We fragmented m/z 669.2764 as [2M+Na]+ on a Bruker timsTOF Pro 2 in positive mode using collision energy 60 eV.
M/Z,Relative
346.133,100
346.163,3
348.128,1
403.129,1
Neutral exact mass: 323.1434
Molecular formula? C19H18FN3O
